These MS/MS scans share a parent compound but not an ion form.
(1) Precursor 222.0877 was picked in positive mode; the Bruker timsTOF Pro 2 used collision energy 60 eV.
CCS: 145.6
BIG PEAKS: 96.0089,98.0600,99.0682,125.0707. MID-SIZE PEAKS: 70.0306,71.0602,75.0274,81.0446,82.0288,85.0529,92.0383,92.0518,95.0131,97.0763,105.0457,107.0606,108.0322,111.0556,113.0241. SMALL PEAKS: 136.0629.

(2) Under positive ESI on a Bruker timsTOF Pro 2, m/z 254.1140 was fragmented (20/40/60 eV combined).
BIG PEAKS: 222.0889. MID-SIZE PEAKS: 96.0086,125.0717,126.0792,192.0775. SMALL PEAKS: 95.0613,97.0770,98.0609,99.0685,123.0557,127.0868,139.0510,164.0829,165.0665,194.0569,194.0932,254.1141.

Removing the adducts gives 253.1066 from 222.0877 as [M+H-CH3OH]+, 253.1067 from 254.1140 as [M+H]+.
1. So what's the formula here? C11H15N3O4
2. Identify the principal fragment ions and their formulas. from the [M+H]+ precursor, 222.0889 C10H12N3O3+; 192.0775 C9H10N3O2+; 126.0792 C6H10N2O+; 125.0717 C6H9N2O+; 96.0086 C4H2NO2+
3. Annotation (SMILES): COCCN1CCN(C(=O)c2ccon2)CC1=O
